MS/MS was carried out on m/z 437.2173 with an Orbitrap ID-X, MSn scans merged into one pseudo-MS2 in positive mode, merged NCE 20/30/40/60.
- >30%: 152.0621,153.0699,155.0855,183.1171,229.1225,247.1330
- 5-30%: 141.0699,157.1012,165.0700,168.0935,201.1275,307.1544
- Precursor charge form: [M+H]+
- Give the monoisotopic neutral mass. 436.2097
- Neutral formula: C23H32O8
- Precursor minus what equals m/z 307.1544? C6H10O3
- Which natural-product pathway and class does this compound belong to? Terpenoids / Sesquiterpenoids / Germacrane sesquiterpenoids
- Structure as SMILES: O1C(=O)C(=C)C2C1CC(COC(=O)C(C)C)=C(C(C)CCCOC(C)=O)C2OC(C)=O
- Name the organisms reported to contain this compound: Eriophyllum lanatum
